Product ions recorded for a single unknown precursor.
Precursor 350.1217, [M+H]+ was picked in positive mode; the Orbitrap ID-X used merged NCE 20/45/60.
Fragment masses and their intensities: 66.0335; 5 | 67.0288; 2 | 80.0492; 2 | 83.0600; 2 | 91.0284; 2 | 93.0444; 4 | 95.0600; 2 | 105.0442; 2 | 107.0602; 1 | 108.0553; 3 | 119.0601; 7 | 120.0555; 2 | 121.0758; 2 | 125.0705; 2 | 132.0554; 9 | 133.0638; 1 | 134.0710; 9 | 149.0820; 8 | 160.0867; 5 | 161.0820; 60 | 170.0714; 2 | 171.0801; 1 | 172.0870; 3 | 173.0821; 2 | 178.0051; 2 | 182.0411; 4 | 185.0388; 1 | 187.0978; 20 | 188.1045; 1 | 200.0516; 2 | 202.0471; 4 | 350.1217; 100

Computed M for [M+H]+: 350.1217 - 1.0073 = 349.1144
5 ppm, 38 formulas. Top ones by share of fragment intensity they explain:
C14H19N7S2 +0.3 ppm, 95%
C16H14F3N5O -1.8 ppm, 96%
C12H21FN5O2PS +1.9 ppm, 98%
C13H15N7O5 +2.7 ppm, 95%
No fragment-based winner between C16H14F3N5O and C12H21FN5O2PS; C16H14F3N5O is assigned (-1.8 ppm, RDBE 11).
Interpretation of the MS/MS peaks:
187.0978 C10H11N4+, loss of C6H4F3NO
182.0411 C9H6F2NO+, loss of C7H9FN4
161.0820 C8H9N4+, loss of C8H6F3NO
160.0867 C9H10N3+, loss of C7H5F3N2O
149.0820 C7H9N4+, loss of C9H6F3NO
134.0710 C7H8N3+, loss of C9H7F3N2O
132.0554 C7H6N3+, loss of C9H9F3N2O
119.0601 C7H7N2+, loss of C9H8F3N3O
66.0335 C4H4N+, loss of C12H11F3N4O
Final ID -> n1c(C)cc(N2CC(Oc3ccnc(C(F)(F)F)c3)C2)n2nccc12 | C16H14F3N5O
